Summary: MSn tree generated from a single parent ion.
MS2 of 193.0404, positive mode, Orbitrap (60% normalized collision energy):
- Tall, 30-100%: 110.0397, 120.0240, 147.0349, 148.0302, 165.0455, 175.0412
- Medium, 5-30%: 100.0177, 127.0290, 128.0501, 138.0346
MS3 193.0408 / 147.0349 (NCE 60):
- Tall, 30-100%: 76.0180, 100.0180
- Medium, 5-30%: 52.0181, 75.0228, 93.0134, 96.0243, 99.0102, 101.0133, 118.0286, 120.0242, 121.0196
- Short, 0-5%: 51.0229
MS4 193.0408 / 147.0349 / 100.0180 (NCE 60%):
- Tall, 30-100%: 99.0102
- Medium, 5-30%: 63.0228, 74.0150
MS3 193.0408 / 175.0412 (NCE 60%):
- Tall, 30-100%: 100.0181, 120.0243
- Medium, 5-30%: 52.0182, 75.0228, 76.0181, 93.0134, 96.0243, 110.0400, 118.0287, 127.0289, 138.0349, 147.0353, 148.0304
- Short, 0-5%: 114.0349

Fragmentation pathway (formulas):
C9H6FN2O2+, minus CH2O2 gives C8H4FN2+, minus CH2FN gives C7H2N+
Which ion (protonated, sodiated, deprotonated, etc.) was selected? [M+H]+. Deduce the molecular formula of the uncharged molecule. C9H5FN2O2. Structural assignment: O=C(O)c1cc(F)cc2nccnc12.
